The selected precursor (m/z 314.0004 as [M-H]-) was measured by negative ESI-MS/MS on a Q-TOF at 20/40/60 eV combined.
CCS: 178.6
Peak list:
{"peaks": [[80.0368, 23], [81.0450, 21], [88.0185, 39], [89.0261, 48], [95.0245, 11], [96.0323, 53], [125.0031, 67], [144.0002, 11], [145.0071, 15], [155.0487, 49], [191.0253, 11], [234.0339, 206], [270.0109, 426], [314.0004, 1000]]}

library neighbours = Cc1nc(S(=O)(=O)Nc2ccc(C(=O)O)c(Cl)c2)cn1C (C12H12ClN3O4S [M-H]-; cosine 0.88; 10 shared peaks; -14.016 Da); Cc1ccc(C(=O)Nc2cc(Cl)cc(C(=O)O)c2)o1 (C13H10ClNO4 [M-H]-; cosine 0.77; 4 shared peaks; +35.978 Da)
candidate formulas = C11H10ClN3O4S (-1.2 ppm), C11H8Cl2FN5O (-4.2 ppm), C10H7F2N5OS2 (+5.3 ppm), C9H9ClF3N3O2S (+6.6 ppm); 78 CHNOPSFCl formulas within 10 ppm
formula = C11H10ClN3O4S
fragments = 270.0109 C10H9ClN3O2S-; 234.0339 C10H8N3O2S-; 88.0185 C6H2N-
smiles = Cn1cnc(S(=O)(=O)Nc2ccc(C(=O)O)c(Cl)c2)c1
